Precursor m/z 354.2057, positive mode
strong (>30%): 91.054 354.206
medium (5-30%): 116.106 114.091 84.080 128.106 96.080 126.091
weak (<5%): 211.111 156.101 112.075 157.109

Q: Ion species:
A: [M+H]+
Q: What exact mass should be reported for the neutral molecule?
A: 353.1991
Q: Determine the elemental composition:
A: C22H27NO3
Q: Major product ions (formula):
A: 156.101 C8H14NO2+; 128.106 C7H14NO+; 126.091 C7H12NO+; 116.106 C6H14NO+; 114.091 C6H12NO+; 96.080 C6H10N+; 91.054 C7H7+; 84.080 C5H10N+
Q: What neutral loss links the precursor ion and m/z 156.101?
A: C14H14O
Q: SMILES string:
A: c1cccc(C)c1OCC(=O)N1CCCC(COCc2ccccc2)C1
Q: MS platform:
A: Orbitrap ID-X
Q: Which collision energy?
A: stepped or merged NCE 20/30/60
